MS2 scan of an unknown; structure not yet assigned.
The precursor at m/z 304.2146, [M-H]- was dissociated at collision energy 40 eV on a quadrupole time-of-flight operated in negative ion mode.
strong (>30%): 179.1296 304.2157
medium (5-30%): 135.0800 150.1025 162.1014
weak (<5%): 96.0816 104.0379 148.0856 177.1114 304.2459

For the [M-H]- case the neutral comes to 304.2146 + 1.0073 = 305.2219 Da.
7 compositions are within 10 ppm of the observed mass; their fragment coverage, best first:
C16H27N5O +1.0 ppm, 100%
C13H28FN5O2 -2.7 ppm, 71%
C14H32N3O2P -4.4 ppm, 71%
C15H32ClN3O -5.0 ppm, 71%
C16H32FNOS +9.9 ppm, 71%
Fragment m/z 177.1114 (C9H13N4-) is derivable from C16H27N5O only; C13H28FN5O2 lacks the atoms for it.
The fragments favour C16H27N5O (+1.0 ppm; RDBE 6).
Explained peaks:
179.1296 C9H15N4-, loss of C7H11NO
162.1014 C9H12N3-, loss of C7H14N2O
150.1025 C8H12N3-, loss of C8H14N2O
Here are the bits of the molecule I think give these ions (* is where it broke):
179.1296 *N1CCC(c2n[nH]c(CC)n2)CC1
162.1014 *CCC(CC*)c1n[nH]c(CC)n1
Result: N-cyclopentyl-4-(5-ethyl-1H-1,2,4-triazol-3-yl)-N-methylpiperidine-1-carboxamide | C16H27N5O | CCc1nc(C2CCN(C(=O)N(C)C3CCCC3)CC2)n[nH]1
